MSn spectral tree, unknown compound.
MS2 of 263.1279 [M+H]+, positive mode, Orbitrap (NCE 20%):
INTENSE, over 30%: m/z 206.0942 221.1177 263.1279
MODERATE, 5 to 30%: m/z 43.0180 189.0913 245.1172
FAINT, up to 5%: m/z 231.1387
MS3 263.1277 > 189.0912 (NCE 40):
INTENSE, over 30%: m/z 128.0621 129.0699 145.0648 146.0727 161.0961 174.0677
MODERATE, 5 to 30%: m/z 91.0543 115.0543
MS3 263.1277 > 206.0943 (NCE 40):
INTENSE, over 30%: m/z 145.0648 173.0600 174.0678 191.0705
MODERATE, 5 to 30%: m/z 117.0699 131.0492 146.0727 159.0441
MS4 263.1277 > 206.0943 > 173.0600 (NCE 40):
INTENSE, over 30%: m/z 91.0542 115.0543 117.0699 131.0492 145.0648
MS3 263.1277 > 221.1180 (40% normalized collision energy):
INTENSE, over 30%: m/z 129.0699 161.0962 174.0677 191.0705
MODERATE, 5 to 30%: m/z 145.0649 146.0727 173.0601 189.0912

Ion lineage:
C15H19O4+ -(C3H6O2)-> C12H13O2+
C15H19O4+ -(C3H5O)-> C12H14O3+ -(CH5O)-> C11H9O2+
C15H19O4+ -(C2H2O)-> C13H17O3+
- What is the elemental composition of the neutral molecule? C15H18O4
- Biosynthetic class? Terpenoids; Sesquiterpenoids; Eudesmane sesquiterpenoids
- SMILES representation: C=C1C(=O)OC2CC(C)C3=CC(=O)C(O)C3(C)CC12
- Chemical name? 1-Dehydroperuvinine
